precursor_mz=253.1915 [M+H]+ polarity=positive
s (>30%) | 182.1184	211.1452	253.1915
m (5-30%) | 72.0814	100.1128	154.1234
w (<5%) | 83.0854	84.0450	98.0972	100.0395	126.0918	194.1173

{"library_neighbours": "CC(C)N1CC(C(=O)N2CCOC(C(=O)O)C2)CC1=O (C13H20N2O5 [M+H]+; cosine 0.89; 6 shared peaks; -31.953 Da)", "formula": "C14H24N2O2", "fragments": "211.1452 C11H19N2O2+; 182.1184 C10H16NO2+; 154.1234 C9H16NO+; 100.1128 C6H14N+; 100.0395 C4H6NO2+; 72.0814 C4H10N+", "smiles": "C(=O)(C1CC(=O)N(C(C)C)C1)N1CCC(C)(C)C1", "name": "4-(3,3-dimethylpyrrolidine-1-carbonyl)-1-(propan-2-yl)pyrrolidin-2-one", "instrument": "Bruker timsTOF Pro 2", "collision_energy": "20/40/60 eV combined", "ccs": "163.9"}
